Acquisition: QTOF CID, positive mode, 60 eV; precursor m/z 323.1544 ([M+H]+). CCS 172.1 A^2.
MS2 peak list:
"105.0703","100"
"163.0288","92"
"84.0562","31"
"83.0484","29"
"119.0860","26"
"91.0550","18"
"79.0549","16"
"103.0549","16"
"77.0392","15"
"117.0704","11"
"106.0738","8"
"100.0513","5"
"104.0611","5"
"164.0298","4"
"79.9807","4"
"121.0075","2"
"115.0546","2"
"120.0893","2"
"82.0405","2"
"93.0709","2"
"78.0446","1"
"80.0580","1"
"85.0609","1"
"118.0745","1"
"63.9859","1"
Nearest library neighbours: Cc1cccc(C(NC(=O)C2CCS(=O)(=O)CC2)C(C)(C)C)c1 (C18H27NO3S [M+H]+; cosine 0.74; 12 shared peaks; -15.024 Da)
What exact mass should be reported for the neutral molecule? 322.1463
Which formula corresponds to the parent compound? C15H22N4O2S
Note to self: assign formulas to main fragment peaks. 105.0703 C8H9+, 103.0549 C8H7+, 91.0550 C7H7+, 84.0562 C3H6N3+, 79.0549 C6H7+
Which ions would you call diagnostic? 91.0550 = benzyl/tropylium; 77.0392 = phenyl
Name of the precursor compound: N-[2,2-dimethyl-1-(2-methylphenyl)propyl]-1-methyl-1H-1,2,3-triazole-5-sulfonamide
Q: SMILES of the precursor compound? Cc1ccccc1C(NS(=O)(=O)c1cnnn1C)C(C)(C)C
